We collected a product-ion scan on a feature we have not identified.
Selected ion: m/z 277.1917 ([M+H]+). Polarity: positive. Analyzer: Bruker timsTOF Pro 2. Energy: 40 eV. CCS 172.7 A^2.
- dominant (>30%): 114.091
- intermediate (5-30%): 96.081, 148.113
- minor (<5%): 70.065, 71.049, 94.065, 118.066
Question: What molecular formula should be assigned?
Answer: C16H24N2O2
Question: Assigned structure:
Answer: CC(C)c1cccc(NC(=O)CN2CCC(O)CC2)c1
